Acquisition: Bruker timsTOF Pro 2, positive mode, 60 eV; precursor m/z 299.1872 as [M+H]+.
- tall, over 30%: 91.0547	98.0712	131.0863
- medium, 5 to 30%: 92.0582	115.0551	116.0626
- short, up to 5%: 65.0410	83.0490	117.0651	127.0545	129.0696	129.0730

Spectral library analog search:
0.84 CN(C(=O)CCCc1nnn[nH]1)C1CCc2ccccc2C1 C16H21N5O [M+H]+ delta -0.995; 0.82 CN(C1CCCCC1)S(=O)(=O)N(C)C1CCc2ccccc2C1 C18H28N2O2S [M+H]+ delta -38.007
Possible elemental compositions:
C17H22N4O (+1.9 ppm), C14H28F2O2S (+7.1 ppm), C12H28FN2O3P (-7.5 ppm), C13H28ClFN2O2 (-8.1 ppm), C11H27ClN4O3 (+9.2 ppm); 18 CHNOPSFCl formulas within 10 ppm
Formula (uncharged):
C17H22N4O
What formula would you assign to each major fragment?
131.0863 C10H11+, 116.0626 C9H8+, 115.0551 C9H7+, 98.0712 C4H8N3+, 91.0547 C7H7+
SMILES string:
CNCC(=O)Nc1c(C)cnn1C1CCCc2ccccc21
